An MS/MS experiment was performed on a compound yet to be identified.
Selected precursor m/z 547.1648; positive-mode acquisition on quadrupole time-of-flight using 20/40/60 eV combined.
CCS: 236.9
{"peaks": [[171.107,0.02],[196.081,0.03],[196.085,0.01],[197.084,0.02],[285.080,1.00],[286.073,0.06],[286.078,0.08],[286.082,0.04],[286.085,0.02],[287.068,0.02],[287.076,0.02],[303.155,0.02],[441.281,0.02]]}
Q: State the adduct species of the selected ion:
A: [2M+Na]+
Q: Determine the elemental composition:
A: C12H14N4OS
Q: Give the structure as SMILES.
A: NC(=O)CSc1nncn1-c1ccc(C)cc1C
